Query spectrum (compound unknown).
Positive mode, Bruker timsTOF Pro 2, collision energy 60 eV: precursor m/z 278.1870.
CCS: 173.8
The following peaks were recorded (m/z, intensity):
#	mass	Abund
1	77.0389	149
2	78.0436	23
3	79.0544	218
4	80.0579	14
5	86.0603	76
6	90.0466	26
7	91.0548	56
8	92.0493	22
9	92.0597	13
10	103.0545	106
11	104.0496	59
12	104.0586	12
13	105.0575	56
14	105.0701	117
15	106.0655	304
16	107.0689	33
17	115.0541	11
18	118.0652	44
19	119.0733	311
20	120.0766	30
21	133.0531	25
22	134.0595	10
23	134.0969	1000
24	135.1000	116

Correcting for [M+H]+, the parent compound comes out at 278.1870 - 1.0073 = 277.1797 Da.
Mass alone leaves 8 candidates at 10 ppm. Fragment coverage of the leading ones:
C8H23N9S 0.0 ppm, 8%
C12H24FN3O3 -1.6 ppm, 6%
C15H23N3O2 +2.5 ppm, 94%
C8H20FN9O +8.1 ppm, 60%
C12H27N3O2S -9.6 ppm, 5%
best_formula=C15H23N3O2 ppm_error=+2.5 rdbe=6
What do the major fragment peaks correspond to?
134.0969 C9H12N+, loss of C6H12N2O2
119.0733 C8H9N+, loss of C7H15N2O2
106.0655 C7H8N+, loss of C8H16N2O2
79.0544 C6H7+, loss of C9H17N3O2
77.0389 C6H5+, loss of C9H19N3O2; phenyl
Final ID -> CCc1cccc(NC(=O)CN(C)CCC(=O)NC)c1 | C15H23N3O2
